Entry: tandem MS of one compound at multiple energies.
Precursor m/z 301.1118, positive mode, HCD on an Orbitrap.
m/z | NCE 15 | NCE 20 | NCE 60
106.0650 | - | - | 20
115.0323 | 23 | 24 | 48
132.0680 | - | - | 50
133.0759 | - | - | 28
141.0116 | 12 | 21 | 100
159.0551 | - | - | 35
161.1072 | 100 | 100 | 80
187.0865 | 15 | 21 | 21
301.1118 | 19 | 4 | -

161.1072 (C10H13N2+) dominates at low energy and 141.0116 (C5H5N2OS+) at high energy.
ADDUCT: [M+H]+
FRAGMENTS: 187.0865 C11H11N2O+; 161.1072 C10H13N2+; 159.0551 C9H7N2O+; 141.0116 C5H5N2OS+; 133.0759 C8H9N2+; 132.0680 C8H8N2+; 115.0323 C4H7N2S+
FORMULA: C15H16N4OS
SMILES: CCn1cc(NC(=O)Nc2nc(C)cs2)c2ccccc21
